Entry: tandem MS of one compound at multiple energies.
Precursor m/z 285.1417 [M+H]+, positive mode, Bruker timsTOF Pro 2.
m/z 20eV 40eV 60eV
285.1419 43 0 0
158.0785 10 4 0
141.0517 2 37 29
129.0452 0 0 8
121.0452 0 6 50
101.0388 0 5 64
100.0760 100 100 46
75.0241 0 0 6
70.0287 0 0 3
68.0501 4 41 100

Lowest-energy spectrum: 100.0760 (C5H10NO+) on top. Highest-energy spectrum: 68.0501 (C4H6N+) on top.
FRAGMENTS	141.0517 C8H7F2+, 121.0452 C8H6F+, 101.0388 C8H5+, 100.0760 C5H10NO+, 68.0501 C4H6N+
FORMULA	C14H18F2N2O2
NAME	(2S,4S)-N-[2-(2,6-difluorophenyl)ethyl]-4-methoxypyrrolidine-2-carboxamide
SMILES	COC1CNC(C(=O)NCCc2c(F)cccc2F)C1
